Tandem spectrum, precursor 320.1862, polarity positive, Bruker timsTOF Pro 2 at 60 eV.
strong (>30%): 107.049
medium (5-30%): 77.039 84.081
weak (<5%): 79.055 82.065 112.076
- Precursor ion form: [M+H]+
- Assigned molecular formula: C18H25NO4
- Structure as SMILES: O=C(Cc1ccc(OCC(C)C)cc1)N1CCC(C)(C(=O)O)C1
- Structure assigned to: 3-methyl-1-{2-[4-(2-methylpropoxy)phenyl]acetyl}pyrrolidine-3-carboxylic acid
